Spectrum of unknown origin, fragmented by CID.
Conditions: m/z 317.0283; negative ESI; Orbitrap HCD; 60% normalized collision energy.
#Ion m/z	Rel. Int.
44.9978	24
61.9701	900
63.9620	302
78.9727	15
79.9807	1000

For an [M-H]- ion, the uncharged species has mass 317.0283 + 1.0073 = 318.0356 Da.
Considering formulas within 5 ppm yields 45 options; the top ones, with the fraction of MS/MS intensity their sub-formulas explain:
C8H15FN2O6S2 +0.1 ppm, 100%
C11H12ClFN4O2S +0.7 ppm, 100%
C9H8F2N6O3S +2.9 ppm, 100%
C11H14N2O5S2 +3.7 ppm, 100%
C11H12ClFN4O2S or C11H14N2O5S2? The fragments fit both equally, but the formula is C11H12ClFN4O2S (+0.7 ppm, RDBE 7).
Subformula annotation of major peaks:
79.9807 H2NO2S-, loss of C11H9ClFN3
63.9620 O2S-, loss of C11H11ClFN4
61.9701 NOS-, loss of C11H11ClFN3O
Likely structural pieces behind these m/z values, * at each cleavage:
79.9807 *S(N)(=O)=O
So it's NS(=O)(=O)CCc1cn(Cc2ccc(F)c(Cl)c2)nn1, which fits C11H12ClFN4O2S.
